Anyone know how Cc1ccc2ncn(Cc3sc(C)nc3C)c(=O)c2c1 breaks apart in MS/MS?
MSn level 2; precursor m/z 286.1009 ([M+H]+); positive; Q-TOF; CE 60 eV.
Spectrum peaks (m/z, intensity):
126.0376 Th, 100 C6H8NS+; 85.0109 Th, 49
143.0604 Th, 34 C9H7N2+; 116.0499 Th, 29
161.0715 Th, 21 C9H9N2O+; 89.0388 Th, 18
91.0546 Th, 14; 70.9952 Th, 13
68.0498 Th, 13; 118.0649 Th, 11
211.0865 Th, 11; 144.0449 Th, 10 C9H6NO+
168.0682 Th, 4; 94.0656 Th, 4
106.0654 Th, 4; 112.0216 Th, 3 C5H6NS+
77.0384 Th, 3 C6H5+; 159.0927 Th, 3
Collision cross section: 169.1
